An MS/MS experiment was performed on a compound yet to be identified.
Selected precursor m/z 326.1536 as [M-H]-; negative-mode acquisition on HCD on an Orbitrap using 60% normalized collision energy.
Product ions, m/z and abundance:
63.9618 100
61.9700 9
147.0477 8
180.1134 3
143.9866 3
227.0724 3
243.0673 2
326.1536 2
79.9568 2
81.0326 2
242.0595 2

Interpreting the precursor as [M-H]- gives M = 326.1536 + 1.0073, i.e. 327.1609 Da.
17 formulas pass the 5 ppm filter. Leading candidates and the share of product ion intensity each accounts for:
C10H26ClN7OS +0.2 ppm, 16%
C9H26N7O2PS +0.8 ppm, 97%
C15H25N3O3S -2.4 ppm, 100%
C13H19F2N7O -3.2 ppm, 11%
C15H22FN3O4 +4.4 ppm, 12%
The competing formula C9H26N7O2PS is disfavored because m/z 79.9568, explained by C15H25N3O3S as O3S-, is not a subformula ion of it.
C15H25N3O3S accounts for the largest share of fragment intensity and is selected (-2.4 ppm, RDBE 5).
Formulas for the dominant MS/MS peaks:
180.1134 C9H14N3O-, loss of C6H10O2S
147.0477 C6H11O2S-, loss of C9H13N3O
63.9618 O2S-, loss of C15H24N3O
61.9700 NOS-, loss of C15H24N2O2
Q: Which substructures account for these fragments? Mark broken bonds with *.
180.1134 *Nc1cnn(CC2CCOCC2)c1
147.0477 *S(=O)(=O)C1CCCCC1
Conclusion: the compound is O=S(=O)(Nc1cnn(CC2CCOCC2)c1)C1CCCCC1, formula C15H25N3O3S.
